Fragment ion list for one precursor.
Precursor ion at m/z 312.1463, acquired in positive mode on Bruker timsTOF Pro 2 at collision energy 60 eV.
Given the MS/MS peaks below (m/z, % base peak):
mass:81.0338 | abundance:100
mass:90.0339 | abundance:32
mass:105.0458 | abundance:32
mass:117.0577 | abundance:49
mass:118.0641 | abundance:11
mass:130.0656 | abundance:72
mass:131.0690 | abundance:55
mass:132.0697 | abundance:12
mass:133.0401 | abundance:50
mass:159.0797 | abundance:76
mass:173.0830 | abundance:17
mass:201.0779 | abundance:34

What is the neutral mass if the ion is [M+H]+? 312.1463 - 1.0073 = 311.1390 Da.
The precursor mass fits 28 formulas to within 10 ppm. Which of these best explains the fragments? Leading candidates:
C13H18FN5O3 -1.1 ppm, 92%
C16H17N5O2 +2.6 ppm, 96%
C14H22N3O3P -2.7 ppm, 98%
C15H22ClN3O2 -3.3 ppm, 92%
C13H21N5O2S -8.3 ppm, 90%
Result: C16H17N5O2 (+2.6 ppm, RDBE 11). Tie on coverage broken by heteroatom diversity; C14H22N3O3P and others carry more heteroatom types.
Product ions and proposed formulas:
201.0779 C10H9N4O+, loss of C6H9NO
133.0401 C7H5N2O+, loss of C9H13N3O
105.0458 C6H5N2+, loss of C10H13N3O2
90.0339 C6H4N+, loss of C10H14N4O2
81.0338 C5H5O+, loss of C11H13N5O
In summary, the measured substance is CN(Cc1ccco1)C(=O)NCc1ccnc(-n2cccn2)c1, of composition C16H17N5O2.
